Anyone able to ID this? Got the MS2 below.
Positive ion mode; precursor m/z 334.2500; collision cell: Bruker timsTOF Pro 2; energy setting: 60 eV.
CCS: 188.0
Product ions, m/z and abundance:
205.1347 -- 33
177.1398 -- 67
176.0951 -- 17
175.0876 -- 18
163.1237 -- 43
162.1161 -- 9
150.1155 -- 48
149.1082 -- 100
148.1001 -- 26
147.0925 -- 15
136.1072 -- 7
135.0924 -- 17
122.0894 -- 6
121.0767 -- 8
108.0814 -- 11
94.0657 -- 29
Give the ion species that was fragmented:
[M+H]+
Formula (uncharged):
C19H31N3O2
What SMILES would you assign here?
CC(CC)c1nc(C)c(CC(=O)N2CCCC(C)(O)CC2)c(C)n1
